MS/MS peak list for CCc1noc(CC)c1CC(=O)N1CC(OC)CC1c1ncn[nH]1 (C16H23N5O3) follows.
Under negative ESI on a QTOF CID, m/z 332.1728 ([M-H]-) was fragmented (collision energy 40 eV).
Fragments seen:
big peaks, > 30 % at m/z 135.0678 [C6H7N4-] 167.0937 [C7H11N4O-].
mid-size peaks, 5–30 % at m/z 108.0573 [C5H6N3-] 133.0519 [C6H5N4-].
small peaks, ≤ 5 % at m/z 68.0259 [C2H2N3-] 93.0214 [C3HN4-].
Collision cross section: 180.5
